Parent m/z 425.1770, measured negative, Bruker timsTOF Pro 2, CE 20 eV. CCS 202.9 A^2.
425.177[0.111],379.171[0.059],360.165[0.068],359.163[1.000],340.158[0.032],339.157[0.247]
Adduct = [M+HCOO]-
Neutral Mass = 380.1772
Formula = C17H22F2N6O2
Fragments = 379.171 C17H21F2N6O2-; 359.163 C17H20FN6O2-; 339.157 C17H19N6O2-
Smiles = Cn1cc(C(=O)NCC2CCN(C(=O)c3ccnn3CC(F)F)CC2)cn1
